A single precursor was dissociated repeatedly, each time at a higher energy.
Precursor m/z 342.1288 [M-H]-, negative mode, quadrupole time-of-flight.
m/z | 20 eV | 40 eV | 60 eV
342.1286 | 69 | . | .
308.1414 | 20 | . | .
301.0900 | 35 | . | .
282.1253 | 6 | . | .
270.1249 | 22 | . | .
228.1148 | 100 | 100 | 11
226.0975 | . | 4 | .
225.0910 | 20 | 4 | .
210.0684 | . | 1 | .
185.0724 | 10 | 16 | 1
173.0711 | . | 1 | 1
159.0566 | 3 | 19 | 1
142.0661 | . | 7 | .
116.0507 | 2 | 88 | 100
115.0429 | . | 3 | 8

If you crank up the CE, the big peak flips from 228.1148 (C13H14N3O-) to 116.0507 (C8H6N-).
fragments	301.0900 C15H15N3O2S-; 270.1249 C15H16N3O2-; 228.1148 C13H14N3O-; 185.0724 C11H9N2O-; 159.0566 C9H7N2O-; 116.0507 C8H6N-
formula	C18H21N3O2S
name	1-[4-(1H-indole-2-carbonyl)piperazin-1-yl]-2-(prop-2-en-1-ylsulfanyl)ethan-1-one
smiles	C(=O)(CSCC=C)N1CCN(C(=O)c2cc3ccccc3[nH]2)CC1
